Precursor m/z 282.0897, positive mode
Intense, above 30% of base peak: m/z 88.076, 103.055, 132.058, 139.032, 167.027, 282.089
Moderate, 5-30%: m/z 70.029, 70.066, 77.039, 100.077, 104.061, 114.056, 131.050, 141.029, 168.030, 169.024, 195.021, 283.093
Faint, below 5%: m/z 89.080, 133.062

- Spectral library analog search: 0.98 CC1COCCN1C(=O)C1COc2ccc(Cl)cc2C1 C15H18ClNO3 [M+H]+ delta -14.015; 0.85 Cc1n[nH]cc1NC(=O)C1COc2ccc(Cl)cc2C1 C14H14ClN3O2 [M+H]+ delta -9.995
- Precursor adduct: [M+H]+
- What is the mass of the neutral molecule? 281.0819
- Give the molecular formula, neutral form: C14H16ClNO3
- Which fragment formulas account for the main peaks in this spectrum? 167.027 C9H8ClO+; 139.032 C8H8Cl+; 103.055 C8H7+; 88.076 C4H10NO+; 77.039 C6H5+
- What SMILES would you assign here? O=C(C1COc2ccc(Cl)cc2C1)N1CCOCC1
- Instrument: Bruker timsTOF Pro 2
- Which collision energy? stepped 20/40/60 eV
- Collision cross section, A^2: 162.3
